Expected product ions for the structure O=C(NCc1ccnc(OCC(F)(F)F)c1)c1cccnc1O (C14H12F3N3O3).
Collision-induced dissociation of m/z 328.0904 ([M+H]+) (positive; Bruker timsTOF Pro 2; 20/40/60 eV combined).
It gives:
**>30%** 328.0910 122.0242 123.0560 207.0744
**5-30%** 227.0697 199.0744 95.0608 206.0666 94.0292 310.0798 178.0482
CCS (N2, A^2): 171.7
